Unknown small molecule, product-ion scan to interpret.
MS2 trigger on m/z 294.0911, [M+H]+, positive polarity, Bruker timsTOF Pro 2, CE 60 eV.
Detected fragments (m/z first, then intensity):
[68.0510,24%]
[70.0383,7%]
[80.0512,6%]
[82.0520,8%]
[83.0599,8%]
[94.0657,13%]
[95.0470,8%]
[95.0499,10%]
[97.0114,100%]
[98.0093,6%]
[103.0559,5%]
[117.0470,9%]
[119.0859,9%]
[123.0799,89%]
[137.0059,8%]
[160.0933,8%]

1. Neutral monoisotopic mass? 293.0834
2. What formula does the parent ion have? C13H16N3O3S+
3. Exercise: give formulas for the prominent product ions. 137.0059 C7H5OS+, 97.0114 C5H5S+, 95.0499 C6H7O+, 70.0383 C2H4N3+
4. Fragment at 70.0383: C2H4N3+
5. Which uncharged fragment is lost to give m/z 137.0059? C6H11N3O2
6. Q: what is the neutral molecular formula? C13H15N3O3S
7. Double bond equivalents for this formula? 8
8. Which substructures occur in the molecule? methoxy, benzene ring
9. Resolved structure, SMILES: COc1ccccc1S(=O)(=O)Cc1nc(C2CC2)n[nH]1
10. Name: 3-cyclopropyl-5-[(2-methoxybenzenesulfonyl)methyl]-1H-1,2,4-triazole
